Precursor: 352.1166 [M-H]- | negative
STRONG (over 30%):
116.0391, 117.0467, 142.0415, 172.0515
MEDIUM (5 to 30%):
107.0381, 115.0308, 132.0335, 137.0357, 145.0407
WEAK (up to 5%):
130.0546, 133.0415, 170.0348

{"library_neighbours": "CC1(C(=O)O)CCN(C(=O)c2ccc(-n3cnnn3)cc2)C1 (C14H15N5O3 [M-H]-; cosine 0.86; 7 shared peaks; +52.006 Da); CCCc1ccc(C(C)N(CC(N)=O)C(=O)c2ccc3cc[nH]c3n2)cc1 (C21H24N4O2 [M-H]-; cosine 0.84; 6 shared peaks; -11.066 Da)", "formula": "C16H15N7O3", "fragments": "172.0515 C9H6N3O-, 145.0407 C8H5N2O-, 137.0357 C6H5N2O2-, 133.0415 C7H5N2O-, 117.0467 C7H5N2-, 116.0391 C7H4N2-, 115.0308 C7H3N2-", "smiles": "O=C(NCCNc1ccccc1[N+](=O)[O-])c1cccc(-n2cnnn2)c1", "instrument": "Bruker timsTOF Pro 2", "collision_energy": "60 eV", "ccs": "185.7"}
